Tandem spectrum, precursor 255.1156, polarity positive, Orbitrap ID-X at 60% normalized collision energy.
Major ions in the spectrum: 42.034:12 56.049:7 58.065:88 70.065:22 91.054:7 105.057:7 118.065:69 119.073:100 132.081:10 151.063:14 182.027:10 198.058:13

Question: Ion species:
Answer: [M+H]+
Question: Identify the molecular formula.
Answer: C12H18N2O2S
Question: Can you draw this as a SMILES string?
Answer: CN1CCN(c2ccc(S(C)(=O)=O)cc2)CC1
